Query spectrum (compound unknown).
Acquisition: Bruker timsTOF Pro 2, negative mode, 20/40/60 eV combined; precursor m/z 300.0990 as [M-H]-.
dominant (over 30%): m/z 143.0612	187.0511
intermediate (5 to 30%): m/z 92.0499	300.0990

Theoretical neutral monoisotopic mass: 301.1063. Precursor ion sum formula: C15H14N3O4-. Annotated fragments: 143.0612 C9H7N2-. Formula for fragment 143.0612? C9H7N2-. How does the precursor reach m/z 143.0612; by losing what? C6H7NO4. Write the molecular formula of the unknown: C15H15N3O4. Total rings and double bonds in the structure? 10. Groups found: carboxylic acid; amide; benzene ring; morpholine; pyrazole. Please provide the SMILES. C1CN(C(=O)c2ccn(-c3ccccc3)n2)C(C(=O)O)CO1.
